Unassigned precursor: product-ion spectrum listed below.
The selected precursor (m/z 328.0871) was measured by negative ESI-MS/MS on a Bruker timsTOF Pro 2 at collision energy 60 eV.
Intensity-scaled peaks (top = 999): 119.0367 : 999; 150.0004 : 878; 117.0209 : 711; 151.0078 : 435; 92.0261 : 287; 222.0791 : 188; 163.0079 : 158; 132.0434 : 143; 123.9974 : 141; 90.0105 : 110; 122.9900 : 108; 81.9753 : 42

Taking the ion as [M-H]-, the neutral mass is 328.0871 + 1.0073 = 329.0944 Da.
For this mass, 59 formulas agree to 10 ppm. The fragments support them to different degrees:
C14H17ClFN3O3 +0.4 ppm, 100%
C15H15N5O2S -0.8 ppm, 100%
C14H19NO6S +3.2 ppm, 100%
Peak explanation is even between C15H15N5O2S and C14H19NO6S. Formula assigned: C15H15N5O2S (-0.8 ppm, RDBE 11).
Assigned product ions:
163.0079 C6H3N4S-, loss of C9H11NO2
151.0078 C5H3N4S-, loss of C10H11NO2
119.0367 C5H3N4-, loss of C10H11NO2S
117.0209 C5HN4-, loss of C10H13NO2S
Matched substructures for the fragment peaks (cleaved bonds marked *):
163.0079 *CSc1ncnc2[nH]cnc12
151.0078 *Sc1ncnc2[nH]cnc12
119.0367 *c1ncnc2[nH]cnc12
117.0209 *c1ncnc2[nH]cnc12
The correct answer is N-(2-methoxy-5-methylphenyl)-2-(9H-purin-6-ylsulfanyl)acetamide, C15H15N5O2S, SMILES COc1ccc(C)cc1NC(=O)CSc1ncnc2[nH]cnc12.
